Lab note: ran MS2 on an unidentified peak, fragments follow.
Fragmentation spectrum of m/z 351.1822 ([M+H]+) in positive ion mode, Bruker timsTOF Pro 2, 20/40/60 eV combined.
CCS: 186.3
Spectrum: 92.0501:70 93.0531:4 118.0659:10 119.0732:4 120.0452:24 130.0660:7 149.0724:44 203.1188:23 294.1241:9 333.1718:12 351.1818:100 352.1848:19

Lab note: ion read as [M+H]+, so M = 351.1822 - 1.0073 = 350.1749 Da.
My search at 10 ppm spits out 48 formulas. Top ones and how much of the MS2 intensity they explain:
C20H22N4O2 +1.8 ppm, 92%
C18H27N2O3P -2.9 ppm, 90%
C19H27ClN2O2 -3.4 ppm, 90%
C13H19FN10O +6.3 ppm, 90%
Most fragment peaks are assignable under C20H22N4O2, so it is kept (+1.8 ppm, RDBE 12).
Main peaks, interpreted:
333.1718 C20H21N4O+, loss of water (H2O)
294.1241 C17H16N3O2+, loss of C3H7N
203.1188 C12H15N2O+, loss of C8H8N2O
149.0724 C8H9N2O+, loss of C12H14N2O
130.0660 C9H8N+, loss of C11H15N3O2
120.0452 C7H6NO+, loss of C13H17N3O
119.0732 C8H9N+, loss of C12H14N3O2
118.0659 C8H8N+, loss of C12H15N3O2
92.0501 C6H6N+, loss of C14H17N3O2
Bond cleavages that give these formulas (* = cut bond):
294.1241 *C(=O)CC(CNC(=O)c1cccc(C)n1)C(*)c1cccnc1
203.1188 *C1CC(=O)N(C2CC2)C1c1cccnc1
149.0724 *CNC(=O)c1cccc(C)n1
120.0452 *C(=O)c1cccc(C)n1
Record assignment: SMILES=Cc1cccc(C(=O)NCC2CC(=O)N(C3CC3)C2c2cccnc2)n1; formula=C20H22N4O2
